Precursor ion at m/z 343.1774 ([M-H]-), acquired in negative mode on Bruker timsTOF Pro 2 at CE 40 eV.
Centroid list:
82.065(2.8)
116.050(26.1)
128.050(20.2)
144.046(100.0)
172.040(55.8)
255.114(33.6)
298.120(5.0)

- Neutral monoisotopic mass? 344.1848
- Identify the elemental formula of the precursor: C18H23N4O3-
- MS2 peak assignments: 255.114 C15H15N2O2-, 172.040 C10H6NO2-, 144.046 C9H6NO-
- Suggest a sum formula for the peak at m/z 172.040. C10H6NO2-
- Loss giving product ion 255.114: C3H8N2O
- Determine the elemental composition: C18H24N4O3
- What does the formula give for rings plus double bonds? 9
- What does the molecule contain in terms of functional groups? amide; lactam; urea; benzene ring; piperidine
- Enter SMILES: CN(C)C(=O)NC1CCCN(C(=O)CC2C(=O)Nc3ccccc32)C1
